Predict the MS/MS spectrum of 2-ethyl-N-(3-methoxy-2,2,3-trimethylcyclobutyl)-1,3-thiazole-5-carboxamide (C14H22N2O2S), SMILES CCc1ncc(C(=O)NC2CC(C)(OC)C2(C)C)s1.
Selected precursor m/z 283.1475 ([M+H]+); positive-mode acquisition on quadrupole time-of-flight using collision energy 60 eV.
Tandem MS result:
99.014 100 C4H5NS+
114.038 49 C5H8NS+
86.007 12 C3H4NS+
95.086 3 C7H11+
113.030 3 C5H7NS+
91.054 2 C7H7+
